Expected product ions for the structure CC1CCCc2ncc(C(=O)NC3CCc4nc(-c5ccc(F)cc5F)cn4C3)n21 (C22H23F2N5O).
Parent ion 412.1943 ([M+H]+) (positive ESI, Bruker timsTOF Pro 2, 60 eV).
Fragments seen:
mass <- c(107.0243, 121.0403, 121.0768, 137.1081, 154.0473, 163.0874, 193.0579, 194.0657, 207.0738, 231.0740, 233.0890, 276.0952)
RelativeIntensity <- c(10, 23, 30, 9, 16, 100, 18, 32, 17, 11, 49, 25)
label <- c("C5H3N2O+", "C6H5N2O+", NA, NA, NA, "C9H11N2O+", "C10H7F2N2+", "C10H8F2N2+", "C11H9F2N2+", "C13H9F2N2+", "C13H11F2N2+", "C14H12F2N3O+")
Collision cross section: 203.5
